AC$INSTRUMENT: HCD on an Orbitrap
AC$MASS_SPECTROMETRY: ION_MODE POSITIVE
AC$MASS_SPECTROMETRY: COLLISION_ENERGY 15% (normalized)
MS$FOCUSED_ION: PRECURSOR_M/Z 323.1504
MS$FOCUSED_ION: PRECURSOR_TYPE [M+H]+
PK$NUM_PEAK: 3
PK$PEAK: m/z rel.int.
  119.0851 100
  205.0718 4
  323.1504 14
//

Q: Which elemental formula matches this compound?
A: C18H18N4O2
Q: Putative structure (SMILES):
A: CCc1ccc(CNC(=O)Cc2nnc(-c3ccccn3)o2)cc1
Q: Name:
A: N-[(4-ETHYLPHENYL)METHYL]-2-[5-(PYRIDIN-2-YL)-1,3,4-OXADIAZOL-2-YL]ACETAMIDE
